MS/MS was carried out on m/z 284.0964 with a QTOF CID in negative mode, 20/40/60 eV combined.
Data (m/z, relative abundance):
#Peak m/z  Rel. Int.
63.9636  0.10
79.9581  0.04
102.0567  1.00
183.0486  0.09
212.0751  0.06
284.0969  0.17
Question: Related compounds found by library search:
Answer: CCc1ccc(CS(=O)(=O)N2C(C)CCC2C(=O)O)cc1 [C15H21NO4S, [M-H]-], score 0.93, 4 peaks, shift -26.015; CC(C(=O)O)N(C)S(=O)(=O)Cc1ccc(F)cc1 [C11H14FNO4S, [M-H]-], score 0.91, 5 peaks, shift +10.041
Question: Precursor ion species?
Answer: [M-H]-
Question: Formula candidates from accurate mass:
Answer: C13H19NO4S (+0.7 ppm), C12H17FN3O2P (-2.0 ppm), C10H21Cl2N3O2 (+9.1 ppm), C9H21ClN3O3P (+9.7 ppm); 28 CHNOPSFCl formulas within 10 ppm
Question: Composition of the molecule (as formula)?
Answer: C13H19NO4S
Question: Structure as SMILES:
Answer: CCc1ccc(CS(=O)(=O)N(C)C(C)C(=O)O)cc1
Question: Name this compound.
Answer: 2-[N-methyl(4-ethylphenyl)methanesulfonamido]propanoic acid
